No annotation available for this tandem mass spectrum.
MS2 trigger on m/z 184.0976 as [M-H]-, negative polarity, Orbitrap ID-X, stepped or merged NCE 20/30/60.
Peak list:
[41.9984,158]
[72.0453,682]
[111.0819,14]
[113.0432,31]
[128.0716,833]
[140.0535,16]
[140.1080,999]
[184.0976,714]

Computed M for [M-H]-: 184.0976 + 1.0073 = 185.1049
With 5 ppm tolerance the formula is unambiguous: C9H15NO3 (-1.7 ppm, RDBE 3).
Explained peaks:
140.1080 C8H14NO-, loss of carbon dioxide (CO2)
128.0716 C6H10NO2-, loss of C3H4O
72.0453 C3H6NO-, loss of C6H8O2
41.9984 CNO-, loss of C8H14O2; cyanate
Suggested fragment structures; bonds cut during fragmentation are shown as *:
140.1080 *C1CCCN(C(=O)CC)C1
128.0716 *N1CCCC(C(=O)O)C1
72.0453 *N(*)C(=O)CC
Everything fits C1CCN(C(=O)CC)CC1C(=O)O, a C9H15NO3 molecule.
Note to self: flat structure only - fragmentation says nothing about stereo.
